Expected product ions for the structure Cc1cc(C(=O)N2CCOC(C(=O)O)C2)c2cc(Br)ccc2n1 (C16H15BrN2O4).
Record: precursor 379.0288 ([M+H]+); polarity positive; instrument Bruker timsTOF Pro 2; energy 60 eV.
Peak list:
**DOMINANT (over 30%)** 143.074 [C10H9N+] / 220.984 [C10H8BrN+] / 221.991 [C10H9BrN+]
**INTERMEDIATE (5 to 30%)** 142.066 [C10H8N+] / 206.969 [C9H6BrN+] / 219.977 [C10H7BrN+] / 222.988 / 234.999 / 236.007 / 246.988 [C11H8BrN2+] / 249.003 [C11H10BrN2+] / 252.002
CCS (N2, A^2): 175.9
